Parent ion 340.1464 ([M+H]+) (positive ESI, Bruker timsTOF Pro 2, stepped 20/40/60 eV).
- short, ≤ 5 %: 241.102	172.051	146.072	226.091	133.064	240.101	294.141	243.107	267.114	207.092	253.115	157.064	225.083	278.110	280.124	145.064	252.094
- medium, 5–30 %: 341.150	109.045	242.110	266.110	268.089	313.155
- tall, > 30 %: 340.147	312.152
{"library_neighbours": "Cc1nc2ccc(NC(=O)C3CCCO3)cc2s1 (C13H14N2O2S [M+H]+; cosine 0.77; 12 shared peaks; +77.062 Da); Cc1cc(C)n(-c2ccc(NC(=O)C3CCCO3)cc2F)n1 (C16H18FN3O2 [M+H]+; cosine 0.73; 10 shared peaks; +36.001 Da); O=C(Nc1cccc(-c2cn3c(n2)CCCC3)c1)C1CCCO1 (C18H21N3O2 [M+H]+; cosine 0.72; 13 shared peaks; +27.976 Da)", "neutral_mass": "339.1383", "candidate_formulas": "C8H21ClF3N7O2 (-1.8 ppm), C19H18FN3O2 (+2.4 ppm), C17H23FNO3P (-2.5 ppm), C14H21N5O3S (+7.7 ppm), C17H26NO2PS (-9.0 ppm); 51 CHNOPSFCl formulas within 10 ppm", "formula": "C19H18FN3O2", "fragments": "312.152 C18H19FN3O+, 268.089 C15H11FN3O+, 266.110 C16H13FN3+, 242.110 C14H13FN3+, 109.045 C7H6F+", "smiles": "O=C(Nc1ccc2[nH]c(Cc3ccccc3F)nc2c1)C1CCCO1"}
